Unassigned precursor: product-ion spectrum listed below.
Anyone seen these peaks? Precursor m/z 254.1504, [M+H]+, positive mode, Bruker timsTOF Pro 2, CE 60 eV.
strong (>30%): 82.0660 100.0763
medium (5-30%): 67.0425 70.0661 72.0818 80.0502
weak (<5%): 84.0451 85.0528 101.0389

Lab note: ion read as [M+H]+, so M = 254.1504 - 1.0073 = 253.1431 Da.
Formula: C12H19N3O3, +1.9 ppm, RDBE 5 (one of 9 candidates at 10 ppm).
Peak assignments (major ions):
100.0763 C5H10NO+, loss of C7H10N2O2
85.0528 C4H7NO+, loss of C8H13N2O2
82.0660 C5H8N+, loss of C7H12N2O3
80.0502 C5H6N+, loss of C7H14N2O3
72.0818 C4H10N+, loss of C8H10N2O3
70.0661 C4H8N+, loss of C8H12N2O3
67.0425 C4H5N+, loss of C8H15N2O3
These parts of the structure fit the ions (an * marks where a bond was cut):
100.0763 *C1NCCOC1C
85.0528 *C1NCCOC1*
Pretty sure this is O=C(C1NCCOC1C)N(C)Cc1cc(C)on1 - formula checks out as C12H19N3O3.
